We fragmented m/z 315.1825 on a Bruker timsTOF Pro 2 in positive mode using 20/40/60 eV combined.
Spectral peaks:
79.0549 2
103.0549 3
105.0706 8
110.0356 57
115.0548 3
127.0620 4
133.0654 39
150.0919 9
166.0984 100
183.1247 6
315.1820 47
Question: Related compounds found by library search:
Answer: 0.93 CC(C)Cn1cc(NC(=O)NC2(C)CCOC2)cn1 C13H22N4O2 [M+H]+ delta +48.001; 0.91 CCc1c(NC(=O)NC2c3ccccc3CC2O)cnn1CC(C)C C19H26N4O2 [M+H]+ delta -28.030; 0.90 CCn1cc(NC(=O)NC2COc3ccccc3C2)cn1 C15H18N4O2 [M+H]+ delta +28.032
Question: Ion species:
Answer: [M+H]+
Question: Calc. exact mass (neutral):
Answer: 314.1743
Question: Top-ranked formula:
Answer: C17H22N4O2
Question: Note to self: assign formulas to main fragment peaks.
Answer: 183.1247 C8H15N4O+; 166.0984 C8H12N3O+; 150.0919 C9H12NO+; 133.0654 C9H9O+; 127.0620 C4H7N4O+; 115.0548 C9H7+; 110.0356 C4H4N3O+; 105.0706 C8H9+
Question: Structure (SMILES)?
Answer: c12ccccc1CC(O)C2NC(=O)Nc1cnn(CC(C)C)c1
